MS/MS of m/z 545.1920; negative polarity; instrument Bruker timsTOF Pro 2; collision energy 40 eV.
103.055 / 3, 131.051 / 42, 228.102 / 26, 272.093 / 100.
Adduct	[2M-H]-
Formula	C15H15NO4
Smiles	Cc1c(C(=O)N2CCC(C(=O)O)C2)oc2ccccc12
